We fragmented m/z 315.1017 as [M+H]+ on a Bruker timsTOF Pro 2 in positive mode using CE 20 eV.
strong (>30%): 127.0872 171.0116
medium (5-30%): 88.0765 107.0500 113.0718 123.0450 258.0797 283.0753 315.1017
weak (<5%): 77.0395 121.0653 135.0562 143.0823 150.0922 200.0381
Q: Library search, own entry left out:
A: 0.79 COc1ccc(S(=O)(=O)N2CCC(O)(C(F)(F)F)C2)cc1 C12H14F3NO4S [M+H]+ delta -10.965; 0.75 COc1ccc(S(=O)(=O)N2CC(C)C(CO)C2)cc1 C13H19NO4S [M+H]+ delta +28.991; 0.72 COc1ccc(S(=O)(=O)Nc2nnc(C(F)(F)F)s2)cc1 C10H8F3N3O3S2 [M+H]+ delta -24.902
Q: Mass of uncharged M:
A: 314.0936
Q: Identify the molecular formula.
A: C13H18N2O5S
Q: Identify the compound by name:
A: 1-(4-methoxybenzenesulfonyl)-3-(2-methoxyethyl)imidazolidin-4-one
Q: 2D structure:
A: COCCN1CN(S(=O)(=O)c2ccc(OC)cc2)CC1=O
